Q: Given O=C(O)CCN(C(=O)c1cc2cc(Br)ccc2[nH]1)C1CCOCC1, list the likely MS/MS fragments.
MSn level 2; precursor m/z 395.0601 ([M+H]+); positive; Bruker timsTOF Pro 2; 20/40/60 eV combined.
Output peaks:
low abundance (0-5%): 65.0371 [C5H5+], 70.0672 [C4H8N+], 121.0639, 156.1027 [C8H14NO2+], 209.9716, 313.0014 [C15H10BrN2O+] | less abundant (5-30%): 102.0554 [C4H8NO2+], 166.9503, 168.9482 | abundant (30-100%): 114.0919 [C6H12NO+], 174.1126 [C8H16NO3+], 221.9555 [C9H5BrNO+], 223.9516
Ion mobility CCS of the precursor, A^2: 262.7
